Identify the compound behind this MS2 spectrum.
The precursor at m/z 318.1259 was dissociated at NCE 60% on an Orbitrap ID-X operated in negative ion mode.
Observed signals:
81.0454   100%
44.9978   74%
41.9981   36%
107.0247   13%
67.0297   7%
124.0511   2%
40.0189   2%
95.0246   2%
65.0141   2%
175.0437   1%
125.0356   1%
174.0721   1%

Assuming [M+HCOO]-, subtracting the adduct gives 318.1259 - 44.9982 = 273.1277 Da for the neutral.
Even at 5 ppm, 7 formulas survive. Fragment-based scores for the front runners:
C15H16FN3O -0.2 ppm, 100%
C18H15N3 +4.0 ppm, 99%
C12H17F2N3O2 -4.3 ppm, 99%
C10H16F5N3 +4.6 ppm, 91%
The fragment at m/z 174.0721 argues against C18H15N3, since only C15H16FN3O gives a fit, namely C11H9FN-.
Best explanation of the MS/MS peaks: C15H16FN3O (-0.2 ppm, RDBE 9).
Key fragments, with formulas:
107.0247 C5H3N2O-, loss of C11H14FNO2
81.0454 C4H5N2-, loss of C12H12FNO3
67.0297 C3H3N2-, loss of C13H14FNO3
41.9981 CNO-, loss of C15H17FN2O2; cyanate
The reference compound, CC1(c2ccc(F)cc2)CC1NC(=O)Cc1ccn[nH]1, has the formula C15H16FN3O.
